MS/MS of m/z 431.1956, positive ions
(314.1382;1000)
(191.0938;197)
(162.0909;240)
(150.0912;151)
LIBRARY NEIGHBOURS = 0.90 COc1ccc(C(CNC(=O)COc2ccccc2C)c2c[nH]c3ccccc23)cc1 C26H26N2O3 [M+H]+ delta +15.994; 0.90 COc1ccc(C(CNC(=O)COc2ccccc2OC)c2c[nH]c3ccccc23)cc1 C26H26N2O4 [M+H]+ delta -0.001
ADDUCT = [M+H]+
FORMULA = C26H26N2O4
FRAGMENTS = 314.1382 C18H20NO4+; 191.0938 C11H13NO2+; 162.0909 C10H12NO+; 150.0912 C9H12NO+
SMILES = COc1ccc(OCC(=O)NCC(c2ccc(OC)cc2)c2c[nH]c3ccccc23)cc1
INSTRUMENT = Orbitrap ID-X
COLLISION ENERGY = NCE 20
